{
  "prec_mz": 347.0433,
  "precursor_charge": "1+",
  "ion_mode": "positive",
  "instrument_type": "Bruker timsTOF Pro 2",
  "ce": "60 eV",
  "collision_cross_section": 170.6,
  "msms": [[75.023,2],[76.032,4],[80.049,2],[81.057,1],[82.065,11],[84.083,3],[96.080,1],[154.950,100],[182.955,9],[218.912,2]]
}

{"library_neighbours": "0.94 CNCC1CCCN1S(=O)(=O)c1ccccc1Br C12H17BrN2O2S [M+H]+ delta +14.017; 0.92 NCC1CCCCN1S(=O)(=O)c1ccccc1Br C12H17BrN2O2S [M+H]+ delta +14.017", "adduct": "[M+H]+", "formula": "C13H19BrN2O2S", "fragments": "154.950 C6H4Br+; 84.083 C5H10N+; 82.065 C5H8N+; 76.032 C6H4+", "smiles": "CNCC1CCCN(S(=O)(=O)c2cccc(Br)c2)C1"}
